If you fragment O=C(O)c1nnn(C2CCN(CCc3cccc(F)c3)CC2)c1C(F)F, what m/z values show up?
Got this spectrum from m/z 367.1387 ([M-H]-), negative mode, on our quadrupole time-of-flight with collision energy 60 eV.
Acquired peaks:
75.0055 : 9
91.0306 : 6
92.0514 : 10
96.0252 : 14
101.0408 : 11
104.0500 : 75
105.0326 : 4
106.0663 : 22
107.0583 : 7
109.0454 : 100 (C7H6F-)
110.0407 : 15
116.0299 : 9
117.0452 : 15
121.0465 : 3
124.0569 : 46
151.0669 : 13
156.0809 : 2 (C11H10N-)
160.0757 : 5
197.0281 : 5 (C7H3F2N4O-)
213.0792 : 4 (C8H10FN4O2-)
CCS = 209.3
